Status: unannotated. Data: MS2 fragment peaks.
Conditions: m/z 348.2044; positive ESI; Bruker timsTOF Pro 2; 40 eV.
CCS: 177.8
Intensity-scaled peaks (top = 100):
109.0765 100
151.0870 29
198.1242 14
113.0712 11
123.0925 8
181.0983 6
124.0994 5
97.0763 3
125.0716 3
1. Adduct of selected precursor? [M+H]+
2. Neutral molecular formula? C17H25N5O3
3. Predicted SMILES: CCn1cc(OC2COCC2NC(=O)CCc2cnn(C)c2C)cn1
4. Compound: 3-(1,5-dimethyl-1H-pyrazol-4-yl)-N-[(3S,4S)-4-[(1-ethyl-1H-pyrazol-4-yl)oxy]oxolan-3-yl]propanamide
